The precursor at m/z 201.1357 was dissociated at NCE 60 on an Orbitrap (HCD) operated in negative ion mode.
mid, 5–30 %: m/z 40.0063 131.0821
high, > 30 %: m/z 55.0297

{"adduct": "[M-H]-", "neutral_mass": "202.1430", "candidate_formulas": "C8H18N4O2 (0.0 ppm)", "formula": "C8H18N4O2", "fragments": "131.0821 C5H11N2O2-; 55.0297 C2H3N2-", "class": "Organic acids and derivatives > Carboxylic acids and derivatives > Amino acids, peptides, and analogues", "groups": "carboxylic acid; primary amine; guanidine", "smiles": "CN=C(NC)NCCCC(N)C(=O)O", "name": "Symmetric dimethylarginine"}
